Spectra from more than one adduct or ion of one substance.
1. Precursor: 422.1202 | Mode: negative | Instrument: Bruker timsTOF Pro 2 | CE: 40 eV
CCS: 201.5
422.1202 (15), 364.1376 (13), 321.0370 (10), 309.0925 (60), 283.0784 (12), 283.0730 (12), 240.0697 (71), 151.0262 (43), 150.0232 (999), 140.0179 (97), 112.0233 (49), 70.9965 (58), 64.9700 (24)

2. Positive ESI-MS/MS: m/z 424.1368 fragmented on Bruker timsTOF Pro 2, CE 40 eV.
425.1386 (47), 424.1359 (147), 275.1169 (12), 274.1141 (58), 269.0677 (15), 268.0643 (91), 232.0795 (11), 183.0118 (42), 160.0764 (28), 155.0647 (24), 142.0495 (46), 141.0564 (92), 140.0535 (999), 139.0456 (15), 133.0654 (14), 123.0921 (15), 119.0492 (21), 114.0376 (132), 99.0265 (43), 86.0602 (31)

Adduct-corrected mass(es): 423.1275 from 422.1202 as [M-H]-, 423.1295 from 424.1368 as [M+H]+.
Proposed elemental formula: C19H25N3O4S2. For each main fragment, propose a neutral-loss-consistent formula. from the [M-H]- precursor, 309.0925 C14H17N2O4S-; 240.0697 C11H14NO3S-; 150.0232 C4H8NO3S-; 140.0179 C6H6NOS-; 112.0233 C5H6NS-. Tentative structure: Cc1nc(C)c(C(C)NC(=O)c2cc(S(=O)(=O)N3CCOCC3)ccc2C)s1.
